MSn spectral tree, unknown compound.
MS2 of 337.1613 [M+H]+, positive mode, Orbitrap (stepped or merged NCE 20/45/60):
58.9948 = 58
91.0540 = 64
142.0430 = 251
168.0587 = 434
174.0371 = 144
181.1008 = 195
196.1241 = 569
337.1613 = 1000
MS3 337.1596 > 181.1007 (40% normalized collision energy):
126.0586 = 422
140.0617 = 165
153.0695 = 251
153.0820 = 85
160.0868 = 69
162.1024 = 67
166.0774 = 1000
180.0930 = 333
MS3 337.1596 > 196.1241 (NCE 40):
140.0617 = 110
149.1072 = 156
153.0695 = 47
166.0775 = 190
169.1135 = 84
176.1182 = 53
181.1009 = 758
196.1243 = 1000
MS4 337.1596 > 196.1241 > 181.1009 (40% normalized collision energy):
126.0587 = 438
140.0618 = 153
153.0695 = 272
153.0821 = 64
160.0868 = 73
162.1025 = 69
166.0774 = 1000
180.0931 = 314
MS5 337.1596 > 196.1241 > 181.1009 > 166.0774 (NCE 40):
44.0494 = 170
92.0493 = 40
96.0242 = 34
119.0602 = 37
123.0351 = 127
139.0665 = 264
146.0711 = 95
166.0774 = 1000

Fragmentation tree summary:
C15H22FN6S+ -(C5H7N3S)-> C10H15FN3+ -(CH3)-> C9H12FN3+ -(CH3)-> C8H9FN3+
1. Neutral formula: C15H21FN6S
2. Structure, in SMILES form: Cc1nnc(N2CCN(c3ncnc(C(C)(C)C)c3F)CC2)s1
